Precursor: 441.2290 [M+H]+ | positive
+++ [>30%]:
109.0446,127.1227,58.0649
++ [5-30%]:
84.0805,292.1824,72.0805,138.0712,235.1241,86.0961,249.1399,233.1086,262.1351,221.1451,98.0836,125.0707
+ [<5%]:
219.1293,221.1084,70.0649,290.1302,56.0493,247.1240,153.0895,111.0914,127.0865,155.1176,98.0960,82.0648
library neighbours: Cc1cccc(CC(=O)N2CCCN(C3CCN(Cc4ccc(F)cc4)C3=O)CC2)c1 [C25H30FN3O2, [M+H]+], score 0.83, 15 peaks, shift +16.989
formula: C24H29FN4O3
rdbe: 12
groups: lactam, methoxy, tertiary amine, urea, benzene ring, aryl fluoride
smiles: COc1ccc(NC(=O)N2CCCN(C3CCN(Cc4ccc(F)cc4)C3=O)CC2)cc1
name: 4-{1-[(4-FLUOROPHENYL)METHYL]-2-OXOPYRROLIDIN-3-YL}-N-(4-METHOXYPHENYL)-1,4-DIAZEPANE-1-CARBOXAMIDE
instrument: Orbitrap ID-X
collision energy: NCE 60%
